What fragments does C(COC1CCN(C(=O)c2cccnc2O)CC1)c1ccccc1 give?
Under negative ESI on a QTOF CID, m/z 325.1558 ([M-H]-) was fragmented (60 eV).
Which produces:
91.0545, 206; 92.0137, 27; 93.0217, 175; 93.0457, 62; 94.0302, 1000; 107.0371, 59; 119.0272, 20; 121.0171, 22; 122.0251, 38; 134.0630, 23; 137.0366, 24; 145.0424, 26; 148.0400, 26; 185.0706, 36; 203.0826, 128; 221.0960, 42
Ion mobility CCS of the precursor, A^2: 186.6
